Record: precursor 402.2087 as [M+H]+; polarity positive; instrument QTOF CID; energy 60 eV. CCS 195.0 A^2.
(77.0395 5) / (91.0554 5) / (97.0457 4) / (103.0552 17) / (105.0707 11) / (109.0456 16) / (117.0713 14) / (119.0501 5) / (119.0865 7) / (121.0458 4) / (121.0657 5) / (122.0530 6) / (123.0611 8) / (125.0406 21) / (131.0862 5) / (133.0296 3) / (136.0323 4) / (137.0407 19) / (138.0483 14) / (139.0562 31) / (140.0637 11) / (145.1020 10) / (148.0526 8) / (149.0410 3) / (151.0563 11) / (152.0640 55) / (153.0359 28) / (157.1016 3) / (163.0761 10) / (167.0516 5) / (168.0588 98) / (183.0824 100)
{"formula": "C23H28FNO4", "fragments": "183.0824 C10H12FO2+; 168.0588 C9H9FO2+; 153.0359 C8H6FO2+; 152.0640 C9H9FO+; 139.0562 C8H8FO+; 137.0407 C8H6FO+; 125.0406 C7H6FO+; 109.0456 C7H6F+", "smiles": "C1CC(C(=O)NC(C)c2cc(OC)c(OC)cc2F)(c2ccc(C)cc2)CCO1"}
